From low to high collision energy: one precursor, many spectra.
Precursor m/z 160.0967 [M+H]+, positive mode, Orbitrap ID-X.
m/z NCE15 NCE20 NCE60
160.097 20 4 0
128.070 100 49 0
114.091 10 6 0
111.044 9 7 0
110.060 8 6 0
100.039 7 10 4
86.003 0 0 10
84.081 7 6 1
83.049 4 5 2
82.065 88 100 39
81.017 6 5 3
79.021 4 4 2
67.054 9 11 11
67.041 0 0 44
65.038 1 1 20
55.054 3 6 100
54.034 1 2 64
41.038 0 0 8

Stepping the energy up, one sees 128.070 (C6H10NO2+) lose its lead to 55.054 (C4H7+).
{"fragments": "128.070 C6H10NO2+; 114.091 C6H12NO+; 100.039 C4H6NO2+; 82.065 C5H8N+; 67.054 C5H7+; 67.041 C4H5N+; 65.038 C5H5+; 55.054 C4H7+", "formula": "C7H13NO3", "smiles": "C(N)(C(=O)O)C1(OC)CCC1"}
